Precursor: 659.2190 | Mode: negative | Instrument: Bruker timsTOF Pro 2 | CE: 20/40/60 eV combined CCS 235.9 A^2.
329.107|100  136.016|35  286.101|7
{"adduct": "[2M-H]-", "formula": "C16H15FN4O3", "precursor_ion": "C32H29F2N8O6-", "smiles": "Cc1cc(C(=O)NCCn2cc(C#N)c(=O)[nH]c2=O)cc(C)c1F", "name": "N-[2-(5-cyano-2,4-dioxo-1,2,3,4-tetrahydropyrimidin-1-yl)ethyl]-4-fluoro-3,5-dimethylbenzamide"}
